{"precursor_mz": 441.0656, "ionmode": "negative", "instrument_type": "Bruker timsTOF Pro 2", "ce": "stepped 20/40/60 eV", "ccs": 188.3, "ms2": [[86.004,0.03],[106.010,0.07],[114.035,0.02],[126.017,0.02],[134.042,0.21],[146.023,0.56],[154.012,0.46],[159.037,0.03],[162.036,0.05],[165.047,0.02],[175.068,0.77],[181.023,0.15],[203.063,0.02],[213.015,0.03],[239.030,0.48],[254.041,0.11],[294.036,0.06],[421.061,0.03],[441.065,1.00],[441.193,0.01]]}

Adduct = [M-H]-
Formula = C18H14F4N4O3S
Smiles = Cc1c(S(=O)(=O)NCC(=O)Nc2ccc(F)c(F)c2F)cnn1-c1ccc(F)cc1
